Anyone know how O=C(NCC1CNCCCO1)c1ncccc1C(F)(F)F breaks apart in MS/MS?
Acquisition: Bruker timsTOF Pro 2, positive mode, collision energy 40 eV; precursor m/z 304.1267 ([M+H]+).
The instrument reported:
# Major [over 30%]
174.017 [C7H3F3NO+] 146.022 [C6H3F3N+] 114.092 [C6H12NO+] 70.065 [C4H8N+]
# Moderate [5 to 30%]
203.043 [C8H6F3N2O+] 96.082 [C6H10N+] 94.066 84.081 [C5H10N+]
# Minor [up to 5%]
231.074 [C10H10F3N2O+] 191.043 [C7H6F3N2O+] 173.033 [C7H4F3N2+] 148.038 [C6H5F3N+] 68.050 [C4H6N+]
